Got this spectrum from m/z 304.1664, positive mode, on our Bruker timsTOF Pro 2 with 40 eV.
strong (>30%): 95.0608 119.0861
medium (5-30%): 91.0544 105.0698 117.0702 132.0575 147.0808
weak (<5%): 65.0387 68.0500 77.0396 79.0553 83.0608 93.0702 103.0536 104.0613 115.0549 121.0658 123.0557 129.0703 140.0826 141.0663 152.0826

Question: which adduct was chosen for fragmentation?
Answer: [M+H]+
Question: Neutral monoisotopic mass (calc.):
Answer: 303.1583
Question: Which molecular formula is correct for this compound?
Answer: C16H21N3O3
Question: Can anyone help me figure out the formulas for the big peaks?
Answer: 147.0808 C10H11O+, 119.0861 C9H11+, 117.0702 C9H9+, 95.0608 C5H7N2+, 91.0544 C7H7+
Question: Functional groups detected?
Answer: amide; alcohol; benzene ring; pyrazole
Question: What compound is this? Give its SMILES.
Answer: Cc1cccc(OCC(O)CNC(=O)Cn2cc(C)cn2)c1
